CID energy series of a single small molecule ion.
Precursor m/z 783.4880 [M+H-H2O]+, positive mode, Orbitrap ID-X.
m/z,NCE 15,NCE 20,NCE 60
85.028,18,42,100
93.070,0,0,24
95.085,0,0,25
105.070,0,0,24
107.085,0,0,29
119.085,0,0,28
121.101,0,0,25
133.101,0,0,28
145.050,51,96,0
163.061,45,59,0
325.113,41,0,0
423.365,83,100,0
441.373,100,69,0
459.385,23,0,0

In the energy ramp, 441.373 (C30H49O2+) starts as the base peak and 85.028 (C4H5O2+) ends as it.
Fragments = 441.373 C30H49O2+; 423.365 C30H47O+; 325.113 C12H21O10+; 163.061 C6H11O5+; 145.050 C6H9O4+; 133.101 C10H13+; 121.101 C9H13+; 119.085 C9H11+
Formula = C42H72O14
Smiles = CC(CCC(OC1OC(CO)C(O)C(O)C1OC1OC(CO)C(O)C(O)C1O)C(C)(C)O)C1CCC2(C)C3CC=C4C(CCC(O)C4(C)C)C3(C)C(O)CC12C
Name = Mogroside II-A
